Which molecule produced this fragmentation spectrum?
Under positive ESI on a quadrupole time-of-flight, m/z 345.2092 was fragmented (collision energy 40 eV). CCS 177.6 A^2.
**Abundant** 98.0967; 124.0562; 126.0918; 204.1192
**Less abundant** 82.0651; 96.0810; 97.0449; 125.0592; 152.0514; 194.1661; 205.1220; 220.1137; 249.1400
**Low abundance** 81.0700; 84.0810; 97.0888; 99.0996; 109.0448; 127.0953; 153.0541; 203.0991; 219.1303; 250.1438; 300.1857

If [M+H]+ is correct, the neutral compound is 345.2092 - 1.0073 = 344.2019 Da.
For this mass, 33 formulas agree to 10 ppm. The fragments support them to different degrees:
C16H26F2N4O2 -1.3 ppm, 79%
C19H25FN4O +2.0 ppm, 93%
C14H28N6O2S +7.2 ppm, 87%
Preferred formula C19H25FN4O -- +2.0 ppm, RDBE 9, strongest fragment support.
MS2 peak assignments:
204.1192 C13H15FN+, loss of C6H11N3O
152.0514 C8H7FNO+, loss of C11H19N3
126.0918 C7H12NO+, loss of C12H14FN3
124.0562 C7H7FN+, loss of C12H19N3O
98.0967 C6H12N+, loss of C13H14FN3O
The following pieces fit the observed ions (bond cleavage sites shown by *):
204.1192 *CC1CCCCN1C(*)c1ccc(F)cc1
152.0514 *C(C(N)=O)c1ccc(F)cc1
98.0967 *CC1CCCCN1*
Formula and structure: C19H25FN4O; C1CCCC(Cn2nc(C)cc2C)N1C(C(N)=O)c1ccc(F)cc1
